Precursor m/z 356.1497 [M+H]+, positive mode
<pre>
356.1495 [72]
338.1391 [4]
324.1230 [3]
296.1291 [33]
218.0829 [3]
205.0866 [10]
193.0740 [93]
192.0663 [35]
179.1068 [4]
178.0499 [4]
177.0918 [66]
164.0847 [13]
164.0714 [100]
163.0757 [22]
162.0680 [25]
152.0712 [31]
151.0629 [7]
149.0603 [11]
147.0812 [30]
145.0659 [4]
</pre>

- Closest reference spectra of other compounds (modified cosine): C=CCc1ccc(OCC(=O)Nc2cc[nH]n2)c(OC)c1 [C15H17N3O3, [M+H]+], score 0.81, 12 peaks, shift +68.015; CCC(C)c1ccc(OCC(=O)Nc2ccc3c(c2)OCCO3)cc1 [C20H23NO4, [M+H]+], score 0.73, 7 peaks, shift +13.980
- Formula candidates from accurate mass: C20H21NO5 (+1.3 ppm), C15H24F3NO3S (-1.3 ppm), C13H18FN7O4 (+5.6 ppm); 63 CHNOPSFCl formulas within 10 ppm
- State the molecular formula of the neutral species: C20H21NO5
- Please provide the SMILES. c1cc2c(cc1NC(=O)COc1ccc(C=CC)cc1OC)OCCO2
- Instrument: Bruker timsTOF Pro 2
- CE: 20 eV
- CCS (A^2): 191.4
